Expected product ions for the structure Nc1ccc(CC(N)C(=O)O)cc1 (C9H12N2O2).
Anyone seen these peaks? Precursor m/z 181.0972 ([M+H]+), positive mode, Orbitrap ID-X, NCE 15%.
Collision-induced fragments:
strong (>30%): 122.0599 164.0706 [C9H10NO2+]
medium (5-30%): 135.0916 [C8H11N2+]
weak (<5%): 118.0650 [C8H8N+] 120.0807 [C8H10N+] 181.0974 [C9H13N2O2+]
